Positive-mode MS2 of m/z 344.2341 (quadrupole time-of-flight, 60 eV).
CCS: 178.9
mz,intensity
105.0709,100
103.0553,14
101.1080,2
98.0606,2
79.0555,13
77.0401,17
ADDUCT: [M+H]+
FORMULA: C20H29N3O2
DIAGNOSTIC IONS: 77.0401 = phenyl
NAME: 6-(2-{4-[(2-methylphenyl)methyl]-1,4-diazepan-1-yl}-2-oxoethyl)piperidin-2-one
SMILES: C1CN(C(=O)CC2CCCC(=O)N2)CCCN1Cc1ccccc1C
